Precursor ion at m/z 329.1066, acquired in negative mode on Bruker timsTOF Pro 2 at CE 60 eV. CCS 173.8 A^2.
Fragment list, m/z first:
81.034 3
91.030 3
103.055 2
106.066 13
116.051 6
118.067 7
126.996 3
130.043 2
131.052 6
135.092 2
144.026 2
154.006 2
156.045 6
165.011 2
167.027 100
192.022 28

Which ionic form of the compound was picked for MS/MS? [M-H]-
Give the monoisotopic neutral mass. 330.1135
Formula, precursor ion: C18H18ClN2O2-
Peak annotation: 192.022 C10H7ClNO-, 167.027 C9H8ClO-, 106.066 C7H8N-
Assign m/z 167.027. C9H8ClO-
Precursor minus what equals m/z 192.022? C8H11NO
Formula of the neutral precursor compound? C18H19ClN2O2
Index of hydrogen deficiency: 10
Groups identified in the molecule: amide, benzene ring, pyrrolidine, aryl chloride
What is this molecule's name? 2-[1-(6-chloro-3,4-dihydro-2H-1-benzopyran-3-carbonyl)pyrrolidin-2-yl]-1H-pyrrole
Top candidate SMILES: O=C(C1COc2ccc(Cl)cc2C1)N1CCCC1c1ccc[nH]1
